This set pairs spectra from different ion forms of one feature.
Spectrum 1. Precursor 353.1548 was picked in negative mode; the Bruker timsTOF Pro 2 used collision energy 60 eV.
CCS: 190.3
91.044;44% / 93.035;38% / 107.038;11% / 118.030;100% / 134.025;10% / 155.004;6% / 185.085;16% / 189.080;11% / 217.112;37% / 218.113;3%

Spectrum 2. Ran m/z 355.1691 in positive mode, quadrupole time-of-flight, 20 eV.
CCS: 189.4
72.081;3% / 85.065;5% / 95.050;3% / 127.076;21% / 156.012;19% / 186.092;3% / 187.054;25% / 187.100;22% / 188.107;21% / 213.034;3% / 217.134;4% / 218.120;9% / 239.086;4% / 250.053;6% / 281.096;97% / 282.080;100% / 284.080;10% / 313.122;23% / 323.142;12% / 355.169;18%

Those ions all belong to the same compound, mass 354.1621 from 353.1548 as [M-H]-, 354.1618 from 355.1691 as [M+H]+.
Chemical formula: C17H26N2O4S
Main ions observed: from the [M-H]- precursor, 217.112 C13H15NO2-; 118.030 C7H4NO-; 107.038 C6H5NO-; 93.035 C6H5O-; 91.044 C6H5N-
Inferred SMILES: O=S(=O)(c1ccc(NC(=O)CC2(OC)CCC2)cc1)N(C)C(C)C
